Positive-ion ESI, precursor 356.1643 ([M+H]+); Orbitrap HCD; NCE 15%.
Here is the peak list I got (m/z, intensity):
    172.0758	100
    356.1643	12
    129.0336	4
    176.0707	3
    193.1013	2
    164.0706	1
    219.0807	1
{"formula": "C24H21NO2", "smiles": "O=C(C#Cc1ccccc1)NCCOc1ccccc1Cc1ccccc1", "name": "N-[2-(2-benzylphenoxy)ethyl]-3-phenylprop-2-ynamide"}
